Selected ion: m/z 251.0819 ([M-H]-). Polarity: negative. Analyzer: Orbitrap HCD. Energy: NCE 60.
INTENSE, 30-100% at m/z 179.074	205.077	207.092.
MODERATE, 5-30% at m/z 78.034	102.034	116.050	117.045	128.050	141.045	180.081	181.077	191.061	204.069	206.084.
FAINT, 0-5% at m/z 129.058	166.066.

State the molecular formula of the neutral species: C15H12N2O2
Identify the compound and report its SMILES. O=C(O)c1cc2ccccc2n1Cc1ccncc1
